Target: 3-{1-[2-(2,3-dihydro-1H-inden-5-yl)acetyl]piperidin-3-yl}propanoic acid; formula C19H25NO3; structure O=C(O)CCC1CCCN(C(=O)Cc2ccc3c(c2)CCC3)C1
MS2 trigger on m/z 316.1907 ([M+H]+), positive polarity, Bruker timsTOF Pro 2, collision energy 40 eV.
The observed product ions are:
dominant (over 30%): 140.108; 131.086; 96.082
intermediate (5 to 30%): 158.118; 91.056
minor (up to 5%): 129.071; 116.063; 115.056; 112.113
Ion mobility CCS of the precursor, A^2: 180.6
